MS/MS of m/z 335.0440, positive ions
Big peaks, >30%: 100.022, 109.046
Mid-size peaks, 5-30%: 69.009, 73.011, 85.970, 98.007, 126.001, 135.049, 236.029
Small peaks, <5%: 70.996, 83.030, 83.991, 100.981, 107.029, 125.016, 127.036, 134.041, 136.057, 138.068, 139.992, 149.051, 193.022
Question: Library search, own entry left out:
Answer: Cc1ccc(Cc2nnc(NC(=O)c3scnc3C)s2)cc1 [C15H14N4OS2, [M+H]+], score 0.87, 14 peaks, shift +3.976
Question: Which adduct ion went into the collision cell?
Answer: [M+H]+
Question: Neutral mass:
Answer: 334.0358
Question: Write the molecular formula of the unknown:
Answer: C14H11FN4OS2
Question: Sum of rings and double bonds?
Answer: 11
Question: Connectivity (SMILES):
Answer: Cc1ncsc1C(=O)Nc1nnc(Cc2cccc(F)c2)s1
Question: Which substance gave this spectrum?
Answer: N-{5-[(3-fluorophenyl)methyl]-1,3,4-thiadiazol-2-yl}-4-methyl-1,3-thiazole-5-carboxamide
Question: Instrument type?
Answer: Bruker timsTOF Pro 2
Question: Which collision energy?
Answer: 60 eV
Question: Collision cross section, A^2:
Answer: 180.3
